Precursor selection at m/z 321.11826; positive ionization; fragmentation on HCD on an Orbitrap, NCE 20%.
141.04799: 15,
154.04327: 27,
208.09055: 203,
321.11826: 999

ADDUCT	[M+H]+
FORMULA	C15H17FN4OS
GROUPS	pyridine, pyrrolidine, aryl fluoride
SMILES	Fc1ccc(OCC2CCN(c3nc(C4CC4)ns3)C2)nc1
